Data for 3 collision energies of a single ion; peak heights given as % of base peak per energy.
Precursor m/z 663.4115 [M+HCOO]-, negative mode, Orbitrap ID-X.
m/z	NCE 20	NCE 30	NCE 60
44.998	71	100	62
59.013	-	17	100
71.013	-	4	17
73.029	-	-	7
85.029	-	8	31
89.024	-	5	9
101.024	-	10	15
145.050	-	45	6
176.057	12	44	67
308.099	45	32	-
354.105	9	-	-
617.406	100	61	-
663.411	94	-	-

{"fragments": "617.406 C36H57O8-, 145.050 C6H9O4-, 44.998 CHO2-", "formula": "C36H58O8", "smiles": "CC1OC(OC2CCC3(C)C(CCC4(C)C3C=CC3=C5CC(C)(C)CCC5(CO)C(O)CC34C)C2(C)CO)C(O)C(O)C1O", "name": "Prosapogenin D", "main_family": "Apiaceae"}
